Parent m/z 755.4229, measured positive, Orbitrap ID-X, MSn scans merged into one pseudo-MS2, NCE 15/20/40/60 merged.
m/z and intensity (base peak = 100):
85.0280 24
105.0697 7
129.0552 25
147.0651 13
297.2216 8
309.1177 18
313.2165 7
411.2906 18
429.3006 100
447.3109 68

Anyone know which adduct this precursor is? [M+H]+. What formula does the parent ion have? C39H63O14+. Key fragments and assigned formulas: 447.3109 C27H43O5+; 429.3006 C27H41O4+; 129.0552 C6H9O3+. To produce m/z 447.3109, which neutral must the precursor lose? C12H20O9. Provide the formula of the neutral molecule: C39H62O14. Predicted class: Lipids and lipid-like molecules > Steroids and steroid derivatives. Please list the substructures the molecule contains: ketone; alcohol; glycoside; steroid-type tetracycle. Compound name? 25(R)-3. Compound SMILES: CC1CCC2(OC1)OC1CC3C4CC(=O)C5CC(OC6OC(CO)C(O)C(O)C6OC6OC(C)C(O)C(O)C6O)CCC5(C)C4CCC3(C)C1(O)C2C.
